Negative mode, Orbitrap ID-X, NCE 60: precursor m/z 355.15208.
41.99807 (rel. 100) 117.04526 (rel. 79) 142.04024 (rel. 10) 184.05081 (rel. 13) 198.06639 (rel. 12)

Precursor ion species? [M-H]-
Exact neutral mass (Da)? 356.1597
Based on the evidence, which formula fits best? C17H20N6O3
Going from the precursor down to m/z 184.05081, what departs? C7H13N3O2
Enter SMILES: CCn1c(C2CC(OC)CN2C(=O)c2ccc3nccn3c2)n[nH]c1=O
